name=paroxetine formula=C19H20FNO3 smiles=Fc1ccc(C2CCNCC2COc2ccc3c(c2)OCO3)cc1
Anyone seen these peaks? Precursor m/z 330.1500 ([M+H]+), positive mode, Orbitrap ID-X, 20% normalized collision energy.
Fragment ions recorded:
44.0494 112
70.0649 77
151.0388 33
192.1182 262
330.1498 999
